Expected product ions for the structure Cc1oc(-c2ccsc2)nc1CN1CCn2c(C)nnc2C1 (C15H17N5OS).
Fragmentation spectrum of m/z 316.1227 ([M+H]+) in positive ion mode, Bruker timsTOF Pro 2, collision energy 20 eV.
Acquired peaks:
137.083 70 C6H9N4+
138.090 132
139.098 834 C6H11N4+
178.033 509 C9H8NOS+
180.028 29
180.048 80 C9H10NOS+
316.123 999 C15H18N5OS+
Collision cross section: 167.3
